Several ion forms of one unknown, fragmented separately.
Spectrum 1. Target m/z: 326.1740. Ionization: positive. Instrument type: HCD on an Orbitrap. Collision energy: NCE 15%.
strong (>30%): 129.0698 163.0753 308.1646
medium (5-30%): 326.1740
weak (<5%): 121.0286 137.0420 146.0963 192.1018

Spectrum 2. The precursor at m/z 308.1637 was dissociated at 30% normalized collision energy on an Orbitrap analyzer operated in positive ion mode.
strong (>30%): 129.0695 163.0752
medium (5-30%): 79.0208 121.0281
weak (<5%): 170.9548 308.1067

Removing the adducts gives 325.1667 from 326.1740 as [M+H]+; 325.1670 from 308.1637 as [M+H-H2O]+.
1. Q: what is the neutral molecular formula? C20H23NO3
2. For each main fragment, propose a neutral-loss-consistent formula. from the [M+H]+ precursor, 308.1646 C20H22NO2+, 192.1018 C11H14NO2+, 163.0753 C10H11O2+, 146.0963 C10H12N+, 129.0698 C10H9+
3. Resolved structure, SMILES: CC(C)Oc1ccc(C(=O)NCC2(O)Cc3ccccc3C2)cc1
